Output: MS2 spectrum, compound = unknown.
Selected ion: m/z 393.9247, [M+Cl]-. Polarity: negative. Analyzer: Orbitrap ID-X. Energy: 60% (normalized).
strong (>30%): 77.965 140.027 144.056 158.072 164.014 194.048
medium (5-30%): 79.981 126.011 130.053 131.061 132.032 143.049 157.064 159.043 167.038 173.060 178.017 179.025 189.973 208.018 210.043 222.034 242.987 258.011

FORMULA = C9H11Cl2N3O4S2
CLASS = Thiadiazines / Benzothiadiazines
NAME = methyclothiazide
SMILES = CN1C(CCl)Nc2cc(Cl)c(S(N)(=O)=O)cc2S1(=O)=O
